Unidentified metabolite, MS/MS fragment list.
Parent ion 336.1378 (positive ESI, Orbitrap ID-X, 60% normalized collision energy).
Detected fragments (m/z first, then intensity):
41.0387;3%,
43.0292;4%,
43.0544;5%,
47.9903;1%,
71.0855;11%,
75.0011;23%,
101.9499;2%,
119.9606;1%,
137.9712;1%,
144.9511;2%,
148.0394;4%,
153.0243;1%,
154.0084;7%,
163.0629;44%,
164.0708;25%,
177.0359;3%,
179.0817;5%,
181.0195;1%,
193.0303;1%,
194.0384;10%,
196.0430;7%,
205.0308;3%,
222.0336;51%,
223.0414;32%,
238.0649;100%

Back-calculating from [M+H]+, 336.1378 - 1.0073 yields a neutral mass of 335.1305 Da.
31 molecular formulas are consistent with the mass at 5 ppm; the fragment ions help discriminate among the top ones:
C8H23ClFN7O2S -0.4 ppm, 70%
C16H21N3O3S +0.5 ppm, 98%
C11H22ClN7OS +3.0 ppm, 70%
C10H22N7O2PS +3.6 ppm, 84%
C13H19F2N3O5 +3.7 ppm, 85%
Chosen: C16H21N3O3S. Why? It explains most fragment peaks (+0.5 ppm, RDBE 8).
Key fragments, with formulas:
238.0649 C10H12N3O2S+, loss of C6H10O
222.0336 C9H8N3O2S+, loss of C7H14O
194.0384 C8H8N3OS+, loss of C8H14O2
71.0855 C5H11+, loss of C11H11N3O3S
43.0544 C3H7+, loss of C13H15N3O3S
Parts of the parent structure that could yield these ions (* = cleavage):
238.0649 *Nc1nnc(-c2ccc(OC)c(OC)c2)s1
71.0855 *C(CC)CC
Structure: CCC(CC)C(=O)Nc1nnc(-c2ccc(OC)c(OC)c2)s1 (C16H21N3O3S).
